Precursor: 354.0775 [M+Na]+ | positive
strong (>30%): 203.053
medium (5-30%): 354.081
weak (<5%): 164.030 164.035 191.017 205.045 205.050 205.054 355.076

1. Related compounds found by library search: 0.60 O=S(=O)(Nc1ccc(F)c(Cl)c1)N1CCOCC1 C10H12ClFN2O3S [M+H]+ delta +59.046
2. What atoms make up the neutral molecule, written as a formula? C17H17NO4S
3. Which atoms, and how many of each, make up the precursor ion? C17H17NNaO4S+
4. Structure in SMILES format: COc1ccc(-c2ccc(CNC(=O)C3(C(=O)O)CC3)s2)cc1
5. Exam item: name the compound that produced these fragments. 1-({[5-(4-methoxyphenyl)thiophen-2-yl]methyl}carbamoyl)cyclopropane-1-carboxylic acid
6. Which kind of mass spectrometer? Bruker timsTOF Pro 2
7. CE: 20 eV
8. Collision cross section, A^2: 184.6
